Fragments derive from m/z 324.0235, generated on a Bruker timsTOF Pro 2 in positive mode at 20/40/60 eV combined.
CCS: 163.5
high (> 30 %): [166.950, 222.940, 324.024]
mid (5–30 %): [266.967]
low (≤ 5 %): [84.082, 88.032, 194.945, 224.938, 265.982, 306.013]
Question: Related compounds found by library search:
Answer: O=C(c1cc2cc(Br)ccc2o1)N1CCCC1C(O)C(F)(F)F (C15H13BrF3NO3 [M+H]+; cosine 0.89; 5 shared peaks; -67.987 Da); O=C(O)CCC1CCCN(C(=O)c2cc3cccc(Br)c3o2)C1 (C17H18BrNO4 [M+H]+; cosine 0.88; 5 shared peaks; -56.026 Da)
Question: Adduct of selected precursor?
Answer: [M+H]+
Question: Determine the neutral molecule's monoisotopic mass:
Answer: 323.0157
Question: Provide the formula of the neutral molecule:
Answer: C14H14BrNO3
Question: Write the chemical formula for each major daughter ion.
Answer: 266.967 C11H8BrO3+, 222.940 C9H4BrO2+, 166.950 C7H4Br+, 88.032 C7H4+, 84.082 C5H10N+
Question: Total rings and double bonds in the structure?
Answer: 8
Question: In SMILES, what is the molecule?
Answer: c1ccc(Br)c2oc(C(=O)N3CCOC(C)C3)cc12
